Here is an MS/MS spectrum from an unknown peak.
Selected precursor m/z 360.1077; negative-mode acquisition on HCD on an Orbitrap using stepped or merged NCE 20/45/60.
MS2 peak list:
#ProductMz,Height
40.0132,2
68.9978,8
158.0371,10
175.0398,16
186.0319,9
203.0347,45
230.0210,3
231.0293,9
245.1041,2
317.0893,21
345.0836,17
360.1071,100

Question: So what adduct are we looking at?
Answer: [M-H]-
Question: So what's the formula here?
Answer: C18H19NO7
Question: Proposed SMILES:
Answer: COc1cc2c(C)c(CC(=O)N3CCOCC3)c(=O)oc2c(C=O)c1O
